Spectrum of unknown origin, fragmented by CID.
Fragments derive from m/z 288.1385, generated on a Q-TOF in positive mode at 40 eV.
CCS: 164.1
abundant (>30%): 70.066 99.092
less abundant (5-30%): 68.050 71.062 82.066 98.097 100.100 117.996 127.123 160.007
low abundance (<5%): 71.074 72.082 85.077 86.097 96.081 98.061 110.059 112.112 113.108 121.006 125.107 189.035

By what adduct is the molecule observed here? [M+H]+
Which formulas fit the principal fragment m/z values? 160.007 C5H6NO3S+; 127.123 C7H15N2+; 117.996 C3H4NO2S+; 100.100 C5H12N2+; 99.092 C5H11N2+; 98.097 C6H12N+; 70.066 C4H8N+; 68.050 C4H6N+
Neutral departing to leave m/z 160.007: C7H16N2
Assigned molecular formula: C12H21N3O3S
Please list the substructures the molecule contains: secondary amine; sulfonamide; pyrrolidine
What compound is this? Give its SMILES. CCCN(C1CCNC1)S(=O)(=O)c1c(C)noc1C
